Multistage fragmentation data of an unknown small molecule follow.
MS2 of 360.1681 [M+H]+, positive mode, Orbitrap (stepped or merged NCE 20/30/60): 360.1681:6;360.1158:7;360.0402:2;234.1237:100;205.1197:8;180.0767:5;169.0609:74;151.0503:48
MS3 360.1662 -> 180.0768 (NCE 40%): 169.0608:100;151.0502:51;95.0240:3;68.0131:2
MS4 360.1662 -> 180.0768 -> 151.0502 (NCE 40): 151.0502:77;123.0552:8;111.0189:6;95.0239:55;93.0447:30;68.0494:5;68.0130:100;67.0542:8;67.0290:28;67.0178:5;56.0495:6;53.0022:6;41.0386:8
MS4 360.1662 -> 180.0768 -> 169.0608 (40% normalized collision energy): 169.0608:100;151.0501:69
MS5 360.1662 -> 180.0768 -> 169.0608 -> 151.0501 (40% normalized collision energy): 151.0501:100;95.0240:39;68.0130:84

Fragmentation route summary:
C17H22N5O4+ -(C9H12N2O2)-> C8H10N3O2+ -(CH3N)-> C7H7N2O2+
{"formula": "C17H21N5O4", "smiles": "COc1cncc(OC2CCCN(C(=O)c3cc4n(n3)CCCO4)C2)n1"}
